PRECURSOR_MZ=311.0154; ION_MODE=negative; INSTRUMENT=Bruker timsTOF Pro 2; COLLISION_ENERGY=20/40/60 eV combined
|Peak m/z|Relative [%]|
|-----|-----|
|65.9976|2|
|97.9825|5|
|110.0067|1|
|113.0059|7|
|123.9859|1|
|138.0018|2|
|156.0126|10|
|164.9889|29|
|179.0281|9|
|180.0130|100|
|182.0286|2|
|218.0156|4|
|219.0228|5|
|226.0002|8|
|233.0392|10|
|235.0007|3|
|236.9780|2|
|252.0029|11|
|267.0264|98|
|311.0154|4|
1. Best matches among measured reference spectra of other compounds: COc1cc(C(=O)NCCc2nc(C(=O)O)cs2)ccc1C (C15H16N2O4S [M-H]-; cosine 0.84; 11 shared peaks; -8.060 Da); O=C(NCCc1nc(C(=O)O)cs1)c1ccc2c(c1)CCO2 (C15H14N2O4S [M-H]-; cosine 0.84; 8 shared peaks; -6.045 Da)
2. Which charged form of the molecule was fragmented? [M-H]-
3. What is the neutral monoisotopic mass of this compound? 312.0238
4. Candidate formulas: C9H10F2N2O6S (-0.3 ppm), C8H12ClF3O7 (+1.0 ppm), C12H12N2O4S2 (-3.8 ppm), C15H5F5O2 (+5.5 ppm), C15H14ClFS2 (+5.5 ppm); 93 CHNOPSFCl formulas within 10 ppm
5. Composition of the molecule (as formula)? C12H12N2O4S2
6. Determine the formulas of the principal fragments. 267.0264 C11H11N2O2S2-, 252.0029 C10H8N2O2S2-, 235.0007 C10H7N2OS2-, 164.9889 C7H3NO2S-, 156.0126 C6H6NO2S-, 113.0059 C5H5OS-, 97.9825 C4H2OS-
7. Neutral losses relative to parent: CO2 (carbon dioxide) to 267.0264
8. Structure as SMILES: COc1csc(C(=O)NCCc2nc(C(=O)O)cs2)c1
